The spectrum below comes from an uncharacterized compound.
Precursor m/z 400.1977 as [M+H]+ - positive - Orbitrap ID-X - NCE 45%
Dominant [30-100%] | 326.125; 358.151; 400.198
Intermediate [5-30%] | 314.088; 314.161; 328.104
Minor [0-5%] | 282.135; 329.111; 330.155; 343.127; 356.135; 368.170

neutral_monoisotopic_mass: 399.1907. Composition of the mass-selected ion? C20H26N5O4+. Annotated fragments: 358.151 C17H20N5O4+, 328.104 C15H14N5O4+, 326.125 C16H16N5O3+, 314.161 C16H20N5O2+, 314.088 C14H12N5O4+. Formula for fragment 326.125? C16H16N5O3+. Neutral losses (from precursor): C3H6 (propene) to 358.151. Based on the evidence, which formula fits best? C20H25N5O4. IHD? 11. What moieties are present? carboxylic acid; lactam; methoxy; aniline nitrogen; benzene ring; pyrimidine. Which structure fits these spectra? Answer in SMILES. CCC1C(=O)N(C)c2cnc(Nc3ccc(C(=O)O)cc3OC)nc2N1C(C)C.
